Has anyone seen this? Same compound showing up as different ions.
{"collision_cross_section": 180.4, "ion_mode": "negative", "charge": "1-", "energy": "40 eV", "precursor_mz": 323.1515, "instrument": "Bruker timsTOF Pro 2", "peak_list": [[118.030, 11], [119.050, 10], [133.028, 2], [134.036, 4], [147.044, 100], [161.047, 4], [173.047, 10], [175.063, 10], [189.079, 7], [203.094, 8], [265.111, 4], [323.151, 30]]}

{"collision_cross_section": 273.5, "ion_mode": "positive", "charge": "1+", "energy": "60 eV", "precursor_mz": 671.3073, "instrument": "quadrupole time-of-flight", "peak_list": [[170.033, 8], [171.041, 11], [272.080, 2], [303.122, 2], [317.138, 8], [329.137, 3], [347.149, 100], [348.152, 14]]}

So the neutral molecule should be 324.1588 from 323.1515 as [M-H]-, 324.1590 from 671.3073 as [2M+Na]+.
Give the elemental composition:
C18H20N4O2
Annotate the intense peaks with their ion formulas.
from the [M-H]- precursor, 203.094 C10H11N4O-, 189.079 C9H9N4O-, 175.063 C8H7N4O-, 173.047 C8H5N4O-, 119.050 C8H7O-
Annotation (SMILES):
C1CCOC(c2ccccc2)CN1Cc1cc(=O)n2nccc2[nH]1
